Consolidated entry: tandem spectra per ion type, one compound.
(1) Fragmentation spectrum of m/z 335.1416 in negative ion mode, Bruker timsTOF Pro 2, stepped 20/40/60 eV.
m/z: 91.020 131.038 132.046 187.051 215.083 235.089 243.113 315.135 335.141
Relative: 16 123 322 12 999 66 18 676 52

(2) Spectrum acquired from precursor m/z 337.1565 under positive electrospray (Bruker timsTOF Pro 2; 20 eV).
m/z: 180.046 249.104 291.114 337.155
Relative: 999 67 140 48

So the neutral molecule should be 336.1489 from 335.1416 as [M-H]-; 336.1492 from 337.1565 as [M+H]+.
{"formula": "C17H21FN2O4", "fragments": "from the [M+H]+ precursor, 291.114 C15H16FN2O3+, 249.104 C13H14FN2O2+, 180.046 C9H7FNO2+", "smiles": "CCOC(=O)CCN(C(=O)c1ccc(F)c(NC(C)=O)c1)C1CC1"}
